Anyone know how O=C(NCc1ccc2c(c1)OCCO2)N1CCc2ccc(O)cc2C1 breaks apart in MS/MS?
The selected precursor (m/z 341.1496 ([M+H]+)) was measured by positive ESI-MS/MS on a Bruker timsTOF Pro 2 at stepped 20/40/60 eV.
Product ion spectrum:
77.0388 (11)
91.0545 (4)
103.0546 (6)
105.0337 (5)
105.0702 (6)
121.0653 (8)
123.0445 (15)
130.0656 (5)
131.0495 (6)
133.0641 (7)
149.0604 (100)
158.0607 (14)
174.0922 (5)
176.0714 (82)
205.0979 (8)
341.1503 (10)
Ion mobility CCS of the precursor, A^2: 185.0
